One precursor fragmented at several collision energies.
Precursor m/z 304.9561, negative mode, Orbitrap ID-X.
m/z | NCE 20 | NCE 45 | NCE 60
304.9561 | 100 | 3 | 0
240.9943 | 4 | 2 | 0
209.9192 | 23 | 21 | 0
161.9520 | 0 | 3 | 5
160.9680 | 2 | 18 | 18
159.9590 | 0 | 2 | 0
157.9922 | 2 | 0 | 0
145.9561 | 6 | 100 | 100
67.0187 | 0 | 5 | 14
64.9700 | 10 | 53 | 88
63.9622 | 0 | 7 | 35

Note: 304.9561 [C10H7Cl2N2O3S-] is the top peak at low CE, replaced by 145.9561 [C5H2Cl2N-] once the energy is high.
Q: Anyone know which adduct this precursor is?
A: [M-H]-
Q: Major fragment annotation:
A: 209.9192 C5H2Cl2NO2S-; 145.9561 C5H2Cl2N-; 67.0187 C4H3O-; 64.9700 HO2S-; 63.9622 O2S-
Q: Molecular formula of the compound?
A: C10H8Cl2N2O3S
Q: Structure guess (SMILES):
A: O=S(=O)(NCc1ccco1)c1cnc(Cl)c(Cl)c1
Q: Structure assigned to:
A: 5,6-dichloro-N-(furan-2-ylmethyl)pyridine-3-sulfonamide
